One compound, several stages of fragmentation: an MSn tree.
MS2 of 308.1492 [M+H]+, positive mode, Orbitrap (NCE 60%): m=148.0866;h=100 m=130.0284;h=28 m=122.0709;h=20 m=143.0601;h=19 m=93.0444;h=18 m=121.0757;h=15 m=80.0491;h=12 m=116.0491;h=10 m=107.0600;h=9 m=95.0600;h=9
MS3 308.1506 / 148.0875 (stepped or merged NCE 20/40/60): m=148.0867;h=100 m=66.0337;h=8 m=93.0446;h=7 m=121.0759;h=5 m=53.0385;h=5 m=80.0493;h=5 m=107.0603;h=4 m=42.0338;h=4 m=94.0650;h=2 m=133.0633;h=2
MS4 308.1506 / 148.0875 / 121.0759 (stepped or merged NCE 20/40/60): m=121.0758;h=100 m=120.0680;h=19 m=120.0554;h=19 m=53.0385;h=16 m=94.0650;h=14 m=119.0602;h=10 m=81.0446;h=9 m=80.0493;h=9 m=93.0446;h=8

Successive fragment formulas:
C17H18N5O+, minus C9H8N2O gives C8H10N3+, minus CHN gives C7H9N2+
1. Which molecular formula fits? C17H17N5O
2. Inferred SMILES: n1nc(C)ccc1N1CC(N(C)C(=O)c2ccc(C#N)cc2)C1
